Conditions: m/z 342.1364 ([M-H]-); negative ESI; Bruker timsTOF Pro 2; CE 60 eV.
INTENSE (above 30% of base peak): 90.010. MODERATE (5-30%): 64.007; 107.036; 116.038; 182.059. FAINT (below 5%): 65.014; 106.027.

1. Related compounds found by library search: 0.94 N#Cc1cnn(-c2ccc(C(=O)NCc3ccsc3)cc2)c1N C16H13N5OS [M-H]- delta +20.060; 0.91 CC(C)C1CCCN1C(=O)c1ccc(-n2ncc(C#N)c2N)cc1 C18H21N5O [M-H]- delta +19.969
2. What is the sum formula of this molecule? C20H17N5O
3. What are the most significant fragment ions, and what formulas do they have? 107.036 C4H3N4-, 90.010 C4N3-, 64.007 C3N2-
4. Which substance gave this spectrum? 5-amino-1-[3-(1,2,3,4-tetrahydroquinoline-1-carbonyl)phenyl]-1H-pyrazole-4-carbonitrile
5. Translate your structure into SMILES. N#Cc1cnn(-c2cccc(C(=O)N3CCCc4ccccc43)c2)c1N
